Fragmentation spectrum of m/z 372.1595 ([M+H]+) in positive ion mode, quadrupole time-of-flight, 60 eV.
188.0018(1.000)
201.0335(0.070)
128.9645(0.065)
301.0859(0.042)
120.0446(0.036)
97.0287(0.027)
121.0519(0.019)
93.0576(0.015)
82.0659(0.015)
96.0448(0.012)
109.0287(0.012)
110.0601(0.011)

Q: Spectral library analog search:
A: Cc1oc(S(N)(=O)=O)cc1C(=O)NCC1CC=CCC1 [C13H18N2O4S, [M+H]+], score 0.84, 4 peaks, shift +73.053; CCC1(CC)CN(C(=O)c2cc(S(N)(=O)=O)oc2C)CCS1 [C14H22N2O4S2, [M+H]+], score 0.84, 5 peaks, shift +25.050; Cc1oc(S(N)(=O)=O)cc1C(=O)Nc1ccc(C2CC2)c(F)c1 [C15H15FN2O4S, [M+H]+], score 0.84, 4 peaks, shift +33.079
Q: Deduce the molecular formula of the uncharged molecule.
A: C16H25N3O5S
Q: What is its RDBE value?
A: 6
Q: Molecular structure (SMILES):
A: COC1CC(CN2CCCC2)N(C(=O)c2cc(S(N)(=O)=O)oc2C)C1
